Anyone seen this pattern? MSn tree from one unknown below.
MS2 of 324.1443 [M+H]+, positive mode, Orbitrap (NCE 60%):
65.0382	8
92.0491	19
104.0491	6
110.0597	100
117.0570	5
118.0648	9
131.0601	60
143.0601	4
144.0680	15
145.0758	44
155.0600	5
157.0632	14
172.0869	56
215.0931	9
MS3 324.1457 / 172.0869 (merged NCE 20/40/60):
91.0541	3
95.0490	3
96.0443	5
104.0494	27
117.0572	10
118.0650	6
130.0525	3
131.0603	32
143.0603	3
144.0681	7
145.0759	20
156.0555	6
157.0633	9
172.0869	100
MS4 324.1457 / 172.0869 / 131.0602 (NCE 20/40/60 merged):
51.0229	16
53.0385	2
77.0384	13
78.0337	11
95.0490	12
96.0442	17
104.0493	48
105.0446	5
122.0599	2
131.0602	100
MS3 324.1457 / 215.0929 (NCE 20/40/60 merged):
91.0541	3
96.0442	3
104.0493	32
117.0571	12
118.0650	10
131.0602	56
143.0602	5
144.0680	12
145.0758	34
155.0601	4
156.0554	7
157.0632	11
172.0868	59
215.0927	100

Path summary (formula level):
C17H18N5O2+, minus C7H8N2O2 gives C10H10N3+, minus C2H3N gives C8H7N2+
C17H18N5O2+, minus C6H7NO gives C11H11N4O+
{"formula": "C17H17N5O2", "smiles": "c1ccc(CNC(=O)OCc2ccccn2)c(-c2cnn(C)c2)n1"}
